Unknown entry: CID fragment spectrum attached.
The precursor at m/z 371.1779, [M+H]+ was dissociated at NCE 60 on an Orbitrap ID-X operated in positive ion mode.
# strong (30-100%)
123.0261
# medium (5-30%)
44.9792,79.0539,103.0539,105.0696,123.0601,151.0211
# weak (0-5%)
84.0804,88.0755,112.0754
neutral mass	370.1715
precursor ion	C21H27N2O2S+
fragments	151.0211 C8H7OS+; 123.0261 C7H7S+; 105.0696 C8H9+; 103.0539 C8H7+; 79.0539 C6H7+
formula	C21H26N2O2S
rdbe	10
groups	amide, tertiary amine, benzene ring, morpholine, thiophene
smiles	Cc1cccc(C(CNC(=O)c2sccc2C2CC2)N2CCOCC2)c1
